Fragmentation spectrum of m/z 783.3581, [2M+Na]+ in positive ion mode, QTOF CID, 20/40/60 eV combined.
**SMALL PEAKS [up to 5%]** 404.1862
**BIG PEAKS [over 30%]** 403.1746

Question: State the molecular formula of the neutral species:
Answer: C21H24N4O3
Question: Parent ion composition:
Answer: C42H48N8NaO6+
